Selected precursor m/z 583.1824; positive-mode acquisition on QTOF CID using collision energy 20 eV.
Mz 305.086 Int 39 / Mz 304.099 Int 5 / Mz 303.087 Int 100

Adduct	[2M+Na]+
Neutral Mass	280.0979
Formula	C14H17ClN2O2
